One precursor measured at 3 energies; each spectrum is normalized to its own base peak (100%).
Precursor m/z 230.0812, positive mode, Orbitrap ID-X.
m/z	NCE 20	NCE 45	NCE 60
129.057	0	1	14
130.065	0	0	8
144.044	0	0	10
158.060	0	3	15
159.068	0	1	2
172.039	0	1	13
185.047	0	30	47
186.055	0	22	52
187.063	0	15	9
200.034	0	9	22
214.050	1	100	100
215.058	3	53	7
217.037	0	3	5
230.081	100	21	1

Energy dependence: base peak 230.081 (C13H12NO3+) at low CE -> 214.050 (C12H8NO3+) at high CE.
Identify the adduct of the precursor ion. [M+H]+
Identify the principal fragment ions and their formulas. 215.058 C12H9NO3+; 214.050 C12H8NO3+; 200.034 C11H6NO3+; 187.063 C11H9NO2+; 186.055 C11H8NO2+; 185.047 C11H7NO2+; 172.039 C10H6NO2+; 158.060 C10H8NO+
Molecular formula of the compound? C13H11NO3
Which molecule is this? Pteleine
Top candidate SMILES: COc1ccc2nc3occc3c(OC)c2c1
From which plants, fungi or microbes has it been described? Vepris nobilis, Melicope semecarpifolia, Drummondita calida, Melicope triphylla
